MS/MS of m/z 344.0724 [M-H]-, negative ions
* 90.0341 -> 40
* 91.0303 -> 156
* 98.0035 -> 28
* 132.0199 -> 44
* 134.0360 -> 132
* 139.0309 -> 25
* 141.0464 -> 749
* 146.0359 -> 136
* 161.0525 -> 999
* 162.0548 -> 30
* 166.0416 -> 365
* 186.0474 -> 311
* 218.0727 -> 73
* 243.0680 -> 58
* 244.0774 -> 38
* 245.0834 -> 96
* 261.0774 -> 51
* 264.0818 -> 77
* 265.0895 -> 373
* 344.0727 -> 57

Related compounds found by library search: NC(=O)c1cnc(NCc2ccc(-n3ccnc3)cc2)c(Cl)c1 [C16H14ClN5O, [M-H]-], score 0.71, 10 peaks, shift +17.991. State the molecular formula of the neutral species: C16H13ClFN5O. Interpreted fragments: 265.0895 C15H10FN4-, 161.0525 C9H6FN2-, 91.0303 C5H3N2-. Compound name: 5-chloro-6-({[3-fluoro-4-(1H-imidazol-1-yl)phenyl]methyl}amino)pyridine-3-carboxamide. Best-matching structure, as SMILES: NC(=O)c1cnc(NCc2ccc(-n3ccnc3)c(F)c2)c(Cl)c1. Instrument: Bruker timsTOF Pro 2. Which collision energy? 40 eV. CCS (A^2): 183.2.
